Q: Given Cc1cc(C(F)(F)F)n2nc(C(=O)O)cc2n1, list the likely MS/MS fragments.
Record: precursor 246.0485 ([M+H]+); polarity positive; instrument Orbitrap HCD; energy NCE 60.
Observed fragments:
|peak_mz|abundance %|annotation|
|-----|-----|-----|
|75.0038|37||
|91.0539|63||
|116.0492|26||
|117.0571|24||
|121.0395|20||
|126.0147|33||
|131.0602|30||
|146.0210|40||
|149.0340|27||
|153.0257|33||
|171.0365|64||
|173.0322|100||
|180.0370|48|C8H4F2N3+|
|198.0475|19|C8H6F2N3O+|
|246.0489|31|C9H7F3N3O2+|
